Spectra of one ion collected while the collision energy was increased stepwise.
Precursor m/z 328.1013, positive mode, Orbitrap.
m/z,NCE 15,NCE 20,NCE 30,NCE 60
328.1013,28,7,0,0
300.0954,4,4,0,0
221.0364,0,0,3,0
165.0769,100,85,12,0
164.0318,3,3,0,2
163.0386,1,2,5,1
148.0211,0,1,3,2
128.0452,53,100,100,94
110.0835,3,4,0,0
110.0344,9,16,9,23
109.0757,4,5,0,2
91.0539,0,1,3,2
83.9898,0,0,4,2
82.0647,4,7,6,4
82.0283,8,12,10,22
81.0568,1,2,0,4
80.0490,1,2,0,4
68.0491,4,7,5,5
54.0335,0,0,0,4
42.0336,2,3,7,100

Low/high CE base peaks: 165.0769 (C7H9N4O+) / 42.0336 (C2H4N+).
{"adduct": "[M+H]+", "fragments": "165.0769 C7H9N4O+, 110.0344 C4H4N3O+, 82.0283 C4H4NO+, 42.0336 C2H4N+", "formula": "C13H12F3N5O2", "smiles": "Cn1cc(C(=O)N2CC(Oc3ccnc(C(F)(F)F)c3)C2)nn1"}
